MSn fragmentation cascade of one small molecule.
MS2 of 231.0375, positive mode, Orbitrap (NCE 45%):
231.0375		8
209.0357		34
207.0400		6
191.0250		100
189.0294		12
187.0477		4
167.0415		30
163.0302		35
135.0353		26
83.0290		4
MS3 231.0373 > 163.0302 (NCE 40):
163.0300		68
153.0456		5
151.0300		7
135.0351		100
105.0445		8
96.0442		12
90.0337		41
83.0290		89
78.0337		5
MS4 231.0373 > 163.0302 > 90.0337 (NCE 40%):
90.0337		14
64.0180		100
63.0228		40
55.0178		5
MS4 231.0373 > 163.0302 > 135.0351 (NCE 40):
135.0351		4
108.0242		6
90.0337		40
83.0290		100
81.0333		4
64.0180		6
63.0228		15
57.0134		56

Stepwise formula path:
C9H6F3N2O2+ -(CH2F2O)-> C8H4FN2O+ -(CO)-> C7H4FN2+
adduct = [M+H]+
formula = C9H5F3N2O2
smiles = O=C(O)c1c(C(F)(F)F)nc2ccccn12
